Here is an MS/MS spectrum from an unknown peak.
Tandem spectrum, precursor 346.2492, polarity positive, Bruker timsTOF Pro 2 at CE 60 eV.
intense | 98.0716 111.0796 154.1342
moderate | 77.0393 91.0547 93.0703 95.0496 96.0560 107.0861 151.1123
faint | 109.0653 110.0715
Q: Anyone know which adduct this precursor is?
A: [M+H]+
Q: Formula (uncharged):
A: C20H31N3O2
Q: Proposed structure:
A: C1C2(O)CC3CC(C2)CC1(CC(=O)Nc1cc(CC(C)C)nn1C)C3
Q: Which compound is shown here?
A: 2-(3-hydroxyadamantan-1-yl)-N-[1-methyl-3-(2-methylpropyl)-1H-pyrazol-5-yl]acetamide
